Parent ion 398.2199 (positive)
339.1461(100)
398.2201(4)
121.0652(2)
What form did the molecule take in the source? [M+H]+. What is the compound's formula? C21H27N5O3. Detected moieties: amide; methoxy; tertiary amine; benzene ring; pyridine; pyrazole. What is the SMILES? COc1cccc(CN(CCN(C)C)C(=O)c2cnc3c(cnn3C)c2OC)c1. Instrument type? Bruker timsTOF Pro 2. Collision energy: 20 eV. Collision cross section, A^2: 197.5.
